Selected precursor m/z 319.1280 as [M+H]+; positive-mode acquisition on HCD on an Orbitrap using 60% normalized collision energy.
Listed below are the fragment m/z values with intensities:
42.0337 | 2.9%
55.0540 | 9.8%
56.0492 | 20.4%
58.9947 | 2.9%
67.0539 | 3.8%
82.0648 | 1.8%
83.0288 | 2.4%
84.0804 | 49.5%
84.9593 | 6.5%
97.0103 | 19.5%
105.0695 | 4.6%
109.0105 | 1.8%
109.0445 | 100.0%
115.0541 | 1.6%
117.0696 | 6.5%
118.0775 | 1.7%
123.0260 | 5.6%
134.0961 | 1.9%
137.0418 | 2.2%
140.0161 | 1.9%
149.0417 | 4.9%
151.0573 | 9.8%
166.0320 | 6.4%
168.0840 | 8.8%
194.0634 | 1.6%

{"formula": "C17H19FN2OS", "smiles": "O=C(NCc1ccc(F)cc1)N1CCC(c2cccs2)CC1"}
